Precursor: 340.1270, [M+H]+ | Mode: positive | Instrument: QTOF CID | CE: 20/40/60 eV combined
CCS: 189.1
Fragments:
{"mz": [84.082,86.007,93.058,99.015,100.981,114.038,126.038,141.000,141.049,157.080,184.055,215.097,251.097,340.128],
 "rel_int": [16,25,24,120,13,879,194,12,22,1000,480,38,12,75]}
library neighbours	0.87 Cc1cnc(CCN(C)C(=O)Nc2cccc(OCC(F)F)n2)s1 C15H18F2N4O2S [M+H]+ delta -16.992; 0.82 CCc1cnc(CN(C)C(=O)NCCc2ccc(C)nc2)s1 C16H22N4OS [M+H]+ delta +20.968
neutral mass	339.1188
formula	C14H21N5OS2
groups	urea; thiazole
smiles	CCCCc1nnc(NC(=O)N(C)Cc2cnc(CC)s2)s1
